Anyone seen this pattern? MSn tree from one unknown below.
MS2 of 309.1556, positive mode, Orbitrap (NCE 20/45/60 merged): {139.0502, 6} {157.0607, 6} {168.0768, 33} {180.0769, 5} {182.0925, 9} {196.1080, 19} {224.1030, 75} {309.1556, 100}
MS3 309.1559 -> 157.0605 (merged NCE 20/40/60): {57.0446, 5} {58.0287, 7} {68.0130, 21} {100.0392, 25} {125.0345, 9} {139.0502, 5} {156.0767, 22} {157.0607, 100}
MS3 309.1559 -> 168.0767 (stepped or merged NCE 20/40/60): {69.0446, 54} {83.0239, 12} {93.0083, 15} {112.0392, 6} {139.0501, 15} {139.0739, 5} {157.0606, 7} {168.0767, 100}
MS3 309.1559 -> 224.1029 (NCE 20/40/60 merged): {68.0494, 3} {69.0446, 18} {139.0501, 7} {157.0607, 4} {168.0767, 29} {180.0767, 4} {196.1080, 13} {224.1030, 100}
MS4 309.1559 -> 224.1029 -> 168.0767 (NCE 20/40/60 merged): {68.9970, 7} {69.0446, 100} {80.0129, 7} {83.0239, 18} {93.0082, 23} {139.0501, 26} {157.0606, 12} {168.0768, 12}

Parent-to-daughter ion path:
C14H21N4O4+ -(C7H11NO2)-> C7H10N3O2+
C14H21N4O4+ -(C4H7NO)-> C10H14N3O3+ -(C3H4O)-> C7H10N3O2+
Ionized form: [M+H]+
State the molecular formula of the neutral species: C14H20N4O4
Putative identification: N-cyclopropyl-4-(4,6-dimethoxypyrimidin-2-yl)morpholine-2-carboxamide
Inferred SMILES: c1(N2CCOC(C(=O)NC3CC3)C2)nc(OC)cc(OC)n1
